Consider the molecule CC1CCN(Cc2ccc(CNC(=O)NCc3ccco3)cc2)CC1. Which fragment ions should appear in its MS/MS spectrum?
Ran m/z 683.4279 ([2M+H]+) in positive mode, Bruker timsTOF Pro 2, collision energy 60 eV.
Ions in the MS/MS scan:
MZ        Rel. Int. Ion
=============================
81.034    33        C5H5O+
91.055    49        C7H7+
96.044    30        C5H6NO+
139.051   100       C6H7N2O2+
146.060   23        C9H8NO+
175.087   14        C10H11N2O+
200.108   16        C13H14NO+
342.216   36        C20H28N3O2+
